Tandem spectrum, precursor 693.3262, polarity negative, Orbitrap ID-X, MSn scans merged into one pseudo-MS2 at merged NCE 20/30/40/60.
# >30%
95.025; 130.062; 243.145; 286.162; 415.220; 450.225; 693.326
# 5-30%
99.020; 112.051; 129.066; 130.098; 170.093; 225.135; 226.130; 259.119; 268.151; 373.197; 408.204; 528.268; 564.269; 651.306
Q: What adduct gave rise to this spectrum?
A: [M-H]-
Q: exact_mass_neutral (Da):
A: 694.3351
Q: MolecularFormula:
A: C33H43FN10O6
Q: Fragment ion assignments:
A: 286.162 C10H20N7O3-; 130.062 C4H8N3O2-; 95.025 C4H3N2O-
Q: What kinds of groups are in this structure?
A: amide, alcohol, primary amine, guanidine, benzene ring, indole, pyrrolidine
Q: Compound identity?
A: Nemifitide
Q: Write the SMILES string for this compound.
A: NC(=O)C(Cc1c[nH]c2ccccc12)NC(=O)CNC(=O)C(CCCN=C(N)N)NC(=O)C1CC(O)CN1C(=O)C(N)Cc1ccc(F)cc1
